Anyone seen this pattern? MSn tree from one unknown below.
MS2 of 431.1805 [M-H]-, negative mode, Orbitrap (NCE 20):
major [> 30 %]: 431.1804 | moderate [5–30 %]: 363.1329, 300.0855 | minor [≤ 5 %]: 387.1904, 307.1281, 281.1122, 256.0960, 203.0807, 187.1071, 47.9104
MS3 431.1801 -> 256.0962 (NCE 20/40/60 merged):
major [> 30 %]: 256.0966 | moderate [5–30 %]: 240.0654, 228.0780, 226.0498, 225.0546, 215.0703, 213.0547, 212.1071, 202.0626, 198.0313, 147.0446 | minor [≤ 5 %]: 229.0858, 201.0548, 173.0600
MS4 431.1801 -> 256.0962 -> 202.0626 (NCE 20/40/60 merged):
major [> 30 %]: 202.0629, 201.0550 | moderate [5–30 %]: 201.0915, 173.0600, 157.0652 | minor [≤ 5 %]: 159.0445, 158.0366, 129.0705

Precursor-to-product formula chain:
C22H27N2O7- -(C7H13NO4)-> C15H14NO3- -(C3H4N)-> C12H10O3-
MolecularFormula: C22H28N2O7. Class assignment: Organic acids and derivatives / Carboxylic acids and derivatives. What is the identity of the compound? EiM07-28458. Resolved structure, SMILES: Cc1c(CCC(=O)NCC(=O)NC(CC(C)C)C(=O)O)c(=O)oc2c(C)c(O)ccc12.
